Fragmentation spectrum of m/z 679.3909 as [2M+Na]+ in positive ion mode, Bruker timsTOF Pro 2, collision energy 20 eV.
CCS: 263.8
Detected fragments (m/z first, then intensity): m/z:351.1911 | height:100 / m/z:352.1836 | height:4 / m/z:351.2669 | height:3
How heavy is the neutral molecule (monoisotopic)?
328.2012
Give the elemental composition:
C17H24N6O
Top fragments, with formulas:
351.1911 C17H24N6NaO+
